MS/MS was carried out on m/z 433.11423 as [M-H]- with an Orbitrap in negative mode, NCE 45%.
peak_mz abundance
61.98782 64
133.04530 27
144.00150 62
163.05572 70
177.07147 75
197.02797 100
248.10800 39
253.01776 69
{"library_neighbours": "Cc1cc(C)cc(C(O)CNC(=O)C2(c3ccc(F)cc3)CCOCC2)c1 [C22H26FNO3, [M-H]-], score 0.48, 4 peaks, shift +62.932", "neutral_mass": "434.1209", "candidate_formulas": "C15H20F6N4O2S (+0.9 ppm), C22H21ClF2N2O3 (+1.5 ppm), C27H24Cl2O (+2.5 ppm); 136 CHNOPSFCl formulas within 5 ppm", "formula": "C22H21ClF2N2O3", "fragments": "197.02797 C9H7ClFN2-, 144.00150 C6H4ClFN-, 133.04530 C9H6F-", "smiles": "O=C1C(NC(=O)C2(c3ccc(F)cc3)CCOCC2)CCN1c1ccc(Cl)c(F)c1"}
